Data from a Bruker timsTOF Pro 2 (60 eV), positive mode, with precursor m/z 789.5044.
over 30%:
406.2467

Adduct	[2M+Na]+
Neutral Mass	383.2573
Formula	C23H33N3O2
Precursor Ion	C46H66N6NaO4+
Fragments	406.2467 C23H33N3NaO2+
